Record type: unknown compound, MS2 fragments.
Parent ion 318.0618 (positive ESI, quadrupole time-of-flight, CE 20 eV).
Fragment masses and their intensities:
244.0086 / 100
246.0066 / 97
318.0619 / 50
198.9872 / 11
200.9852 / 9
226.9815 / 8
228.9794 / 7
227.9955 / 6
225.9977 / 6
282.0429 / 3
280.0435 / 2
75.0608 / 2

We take [M+H]+, so the intact neutral weighs 318.0618 - 1.0073 = 317.0545 Da.
Elemental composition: C12H17BrFN3O, +2.0 ppm, RDBE 5.
Sub-formulas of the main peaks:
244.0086 C8H11BrN3O+, loss of C4H7F
226.9815 C8H8BrN2O+, loss of C4H10FN
225.9977 C8H9BrN3+, loss of C4H9FO
Result: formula C12H17BrFN3O, SMILES O=C(NC(C)(C)CF)c1nc(C(C)C)ncc1Br
